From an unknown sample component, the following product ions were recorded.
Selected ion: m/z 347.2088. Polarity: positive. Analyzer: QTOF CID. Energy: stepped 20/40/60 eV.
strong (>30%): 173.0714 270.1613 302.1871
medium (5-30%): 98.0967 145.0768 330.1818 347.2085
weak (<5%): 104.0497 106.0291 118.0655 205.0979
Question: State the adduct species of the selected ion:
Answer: [M+H]+
Question: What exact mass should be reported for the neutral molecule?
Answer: 346.2005
Question: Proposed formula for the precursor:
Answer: C18H27N4O3+
Question: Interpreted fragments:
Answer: 330.1818 C18H24N3O3+; 302.1871 C17H24N3O2+; 270.1613 C16H20N3O+; 173.0714 C10H9N2O+; 145.0768 C9H9N2+; 98.0967 C6H12N+
Question: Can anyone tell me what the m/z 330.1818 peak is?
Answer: C18H24N3O3+
Question: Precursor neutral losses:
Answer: H3N (ammonia) to 330.1818; CH3NO (formamide (or NH3 + CO)) to 302.1871
Question: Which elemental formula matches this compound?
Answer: C18H26N4O3
Question: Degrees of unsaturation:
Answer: 8
Question: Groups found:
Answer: amide, methoxy, aniline nitrogen, pyridine, piperidine, pyrrolidine
Question: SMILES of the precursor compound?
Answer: COC1CC(C(N)=O)N(c2ccc(C(=O)N3CCC(C)CC3)cn2)C1
